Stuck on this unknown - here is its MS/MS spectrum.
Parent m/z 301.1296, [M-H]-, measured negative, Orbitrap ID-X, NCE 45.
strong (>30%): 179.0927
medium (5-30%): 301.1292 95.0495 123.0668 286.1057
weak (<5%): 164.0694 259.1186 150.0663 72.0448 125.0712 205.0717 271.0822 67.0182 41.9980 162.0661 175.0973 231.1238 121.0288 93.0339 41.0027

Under [M-H]-, neutral M equals 301.1296 + 1.0073 = 302.1369 Da.
Formula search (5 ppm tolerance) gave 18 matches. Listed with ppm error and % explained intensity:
C9H19N8O2P +0.1 ppm, 93%
C10H19ClN8O -0.5 ppm, 90%
C15H18N4O3 -3.4 ppm, 99%
Assigned: C15H18N4O3; ppm error -3.4; rings + double bonds 9.
Diagnostic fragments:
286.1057 C14H14N4O3-, loss of a methyl radical (CH3)
259.1186 C13H15N4O2-, loss of C2H2O
179.0927 C8H11N4O-, loss of C7H6O2
164.0694 C7H8N4O-, loss of C8H9O2
150.0663 C7H8N3O-, loss of C8H9NO2
123.0668 C5H7N4-, loss of C10H10O3
95.0495 C6H7O-, loss of C9H10N4O2
Cleavage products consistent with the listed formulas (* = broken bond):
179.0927 *Nc1nn(C)c2c1CC(C)C(=O)N2
95.0495 *c1cc(C)oc1C
Verdict: Cc1cc(C(=O)Nc2nn(C)c3c2CC(C)C(=O)N3)c(C)o1 (formula C15H18N4O3).
Stereochemistry: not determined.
